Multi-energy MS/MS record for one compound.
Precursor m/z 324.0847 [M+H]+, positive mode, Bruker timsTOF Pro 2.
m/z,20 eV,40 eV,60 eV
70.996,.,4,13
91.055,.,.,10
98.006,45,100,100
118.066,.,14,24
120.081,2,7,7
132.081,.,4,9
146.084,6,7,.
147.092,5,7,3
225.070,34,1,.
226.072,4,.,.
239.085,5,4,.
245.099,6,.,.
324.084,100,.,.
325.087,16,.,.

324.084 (C14H18N3O2S2+) dominates at low energy and 98.006 (C4H4NS+) at high energy.
Fragments: 225.070 C10H13N2O2S+, 118.066 C8H8N+, 98.006 C4H4NS+
Formula: C14H17N3O2S2
Smiles: CS(=O)(=O)N1CCN(Cc2cncs2)Cc2ccccc21
